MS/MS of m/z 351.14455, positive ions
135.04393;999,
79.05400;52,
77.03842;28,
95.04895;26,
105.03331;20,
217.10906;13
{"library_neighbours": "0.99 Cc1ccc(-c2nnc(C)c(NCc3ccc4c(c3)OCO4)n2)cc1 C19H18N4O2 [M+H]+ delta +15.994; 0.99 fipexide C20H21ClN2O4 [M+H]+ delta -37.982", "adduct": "[M+H]+", "neutral_mass": "350.1379", "formula": "C19H18N4O3", "fragments": "135.04393 C8H7O2+, 79.05400 C6H7+", "smiles": "COc1cccc(-c2cc(NCc3ccc4c(c3)OCO4)nc(N)n2)c1", "instrument": "Orbitrap ID-X", "collision_energy": "60% (normalized)"}
